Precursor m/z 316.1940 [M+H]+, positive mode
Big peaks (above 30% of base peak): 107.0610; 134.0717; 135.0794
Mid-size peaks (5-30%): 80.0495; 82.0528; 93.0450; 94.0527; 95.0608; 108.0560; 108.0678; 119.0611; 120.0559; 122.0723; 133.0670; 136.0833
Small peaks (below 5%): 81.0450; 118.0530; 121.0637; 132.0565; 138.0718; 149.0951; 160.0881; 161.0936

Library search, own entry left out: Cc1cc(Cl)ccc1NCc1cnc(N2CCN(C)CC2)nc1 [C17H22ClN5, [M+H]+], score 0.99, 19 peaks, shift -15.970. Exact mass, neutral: 315.1859. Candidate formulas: C16H29NO3S (-0.3 ppm), C17H22FN5 (+2.5 ppm), C12H25N7OS (+8.2 ppm); 15 CHNOPSFCl formulas within 10 ppm. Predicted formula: C17H22FN5. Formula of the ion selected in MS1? C17H23FN5+. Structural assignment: Cc1ccc(F)c(NCc2cnc(N3CCN(C)CC3)nc2)c1. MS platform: Bruker timsTOF Pro 2. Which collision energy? 60 eV. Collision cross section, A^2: 186.0.
